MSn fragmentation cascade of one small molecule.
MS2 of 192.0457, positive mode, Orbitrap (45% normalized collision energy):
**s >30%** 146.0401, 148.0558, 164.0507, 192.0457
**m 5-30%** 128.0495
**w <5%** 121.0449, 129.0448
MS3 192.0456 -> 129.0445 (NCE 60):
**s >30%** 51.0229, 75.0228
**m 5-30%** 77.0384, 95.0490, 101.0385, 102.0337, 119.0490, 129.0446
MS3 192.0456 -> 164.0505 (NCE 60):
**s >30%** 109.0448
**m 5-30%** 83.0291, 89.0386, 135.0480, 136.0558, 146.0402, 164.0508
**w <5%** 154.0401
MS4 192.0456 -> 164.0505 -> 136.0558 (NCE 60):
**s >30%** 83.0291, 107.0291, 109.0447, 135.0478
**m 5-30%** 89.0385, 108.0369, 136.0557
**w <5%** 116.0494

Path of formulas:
C10H7FNO2+ -(CO)-> C9H7FNO+ -(CO)-> C8H7FN+
adduct	[M+H]+
formula	C10H6FNO2
smiles	O=C(O)c1cnc2ccc(F)cc2c1
